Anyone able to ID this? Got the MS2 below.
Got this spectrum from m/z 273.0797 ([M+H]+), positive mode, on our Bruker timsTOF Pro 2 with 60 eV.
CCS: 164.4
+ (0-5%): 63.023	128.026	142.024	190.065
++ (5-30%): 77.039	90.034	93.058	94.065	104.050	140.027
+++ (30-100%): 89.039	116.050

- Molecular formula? C15H13ClN2O
- Structure, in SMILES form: N#Cc1cccc(CNc2cc(CO)ccc2Cl)c1
